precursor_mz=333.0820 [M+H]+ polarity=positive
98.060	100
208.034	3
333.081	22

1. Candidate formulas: C14H15ClF2N2O3 (+2.4 ppm), C12H11F3N4O4 (+4.5 ppm), C10H13F5N4OS (+5.1 ppm), C19H13N2O2P (+9.8 ppm); 90 CHNOPSFCl formulas within 10 ppm
2. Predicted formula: C14H15ClF2N2O3
3. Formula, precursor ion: C14H16ClF2N2O3+
4. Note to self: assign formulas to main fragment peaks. 208.034 C8H9ClF2NO+, 98.060 C5H8NO+
5. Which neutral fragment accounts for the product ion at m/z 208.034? C6H7NO2
6. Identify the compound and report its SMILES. O=C1CCCC(C(=O)Nc2ccc(Cl)cc2OCC(F)F)N1
7. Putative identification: (2R)-N-[4-chloro-2-(2,2-difluoroethoxy)phenyl]-6-oxopiperidine-2-carboxamide
8. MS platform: Bruker timsTOF Pro 2
9. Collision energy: 20 eV
10. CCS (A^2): 176.4
